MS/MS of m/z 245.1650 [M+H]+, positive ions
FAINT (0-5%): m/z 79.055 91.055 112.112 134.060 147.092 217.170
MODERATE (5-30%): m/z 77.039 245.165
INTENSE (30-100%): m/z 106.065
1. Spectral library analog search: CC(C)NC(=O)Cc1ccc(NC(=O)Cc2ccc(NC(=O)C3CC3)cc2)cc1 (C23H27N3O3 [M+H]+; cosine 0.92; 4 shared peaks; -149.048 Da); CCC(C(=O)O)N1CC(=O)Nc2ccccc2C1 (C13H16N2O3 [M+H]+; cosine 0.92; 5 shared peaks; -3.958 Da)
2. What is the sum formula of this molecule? C15H20N2O
3. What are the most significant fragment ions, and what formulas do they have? 217.170 C14H21N2+, 106.065 C7H8N+, 91.055 C7H7+, 79.055 C6H7+, 77.039 C6H5+
4. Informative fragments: 91.055 = benzyl/tropylium, 77.039 = phenyl
5. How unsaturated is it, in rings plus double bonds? 7
6. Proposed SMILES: O=C1CN(CCCC2CC2)Cc2ccccc2N1
7. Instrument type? Bruker timsTOF Pro 2
8. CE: stepped 20/40/60 eV
9. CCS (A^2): 155.4
